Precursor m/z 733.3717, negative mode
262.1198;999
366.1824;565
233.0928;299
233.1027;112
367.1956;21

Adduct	[2M-H]-
Formula	C21H25N3O3
Smiles	C1C(=O)N(CCc2ccccc2)CC1C(=O)Nc1ccc(=O)n(CCC)c1
Name	5-oxo-N-(6-oxo-1-propyl-1,6-dihydropyridin-3-yl)-1-(2-phenylethyl)pyrrolidine-3-carboxamide
Instrument	Bruker timsTOF Pro 2
Collision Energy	60 eV
Ccs	271.8
